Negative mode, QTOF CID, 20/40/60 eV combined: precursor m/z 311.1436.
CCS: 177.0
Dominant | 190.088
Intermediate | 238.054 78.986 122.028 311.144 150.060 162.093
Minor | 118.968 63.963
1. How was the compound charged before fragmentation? [M-H]-
2. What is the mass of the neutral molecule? 312.1508
3. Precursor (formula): C15H23N2O3S-
4. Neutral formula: C15H24N2O3S
5. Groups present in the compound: amide, sulfonamide, benzene ring
6. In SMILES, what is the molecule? CCN(CC)S(=O)(=O)CC(=O)NC(C)c1ccc(C)cc1
